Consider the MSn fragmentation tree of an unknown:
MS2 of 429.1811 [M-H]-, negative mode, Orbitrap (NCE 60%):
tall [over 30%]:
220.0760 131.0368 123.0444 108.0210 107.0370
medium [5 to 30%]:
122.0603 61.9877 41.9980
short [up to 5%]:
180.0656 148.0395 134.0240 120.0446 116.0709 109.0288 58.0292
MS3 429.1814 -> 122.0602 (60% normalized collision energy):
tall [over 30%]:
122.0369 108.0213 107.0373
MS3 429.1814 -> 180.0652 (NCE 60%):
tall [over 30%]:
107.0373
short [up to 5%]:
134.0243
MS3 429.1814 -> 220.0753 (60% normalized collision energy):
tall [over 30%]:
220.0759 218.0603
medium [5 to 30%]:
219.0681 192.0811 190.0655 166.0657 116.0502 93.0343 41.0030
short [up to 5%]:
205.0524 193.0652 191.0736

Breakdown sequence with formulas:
C26H25N2O4- -(C19H17NO3)-> C7H8NO-
C26H25N2O4- -(C17H15NO)-> C9H10NO3-
C26H25N2O4- -(C11H15NO3)-> C15H10NO-
formula	C26H26N2O4
smiles	c12ccccc1c(C(CNC(=O)COc1ccccc1OC)c1ccc(OC)cc1)c[nH]2
name	N-[2-(1H-indol-3-yl)-2-(4-methoxyphenyl)ethyl]-2-(2-methoxyphenoxy)acetamide
